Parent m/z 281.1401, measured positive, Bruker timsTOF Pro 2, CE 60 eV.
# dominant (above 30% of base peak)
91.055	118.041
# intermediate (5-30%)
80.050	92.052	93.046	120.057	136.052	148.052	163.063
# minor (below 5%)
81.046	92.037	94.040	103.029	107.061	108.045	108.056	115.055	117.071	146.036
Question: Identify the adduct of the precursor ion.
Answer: [M+H]+
Question: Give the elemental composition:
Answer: C16H16N4O
Question: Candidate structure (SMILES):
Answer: CCC(NC(=O)c1cnc2[nH]ncc2c1)c1ccccc1
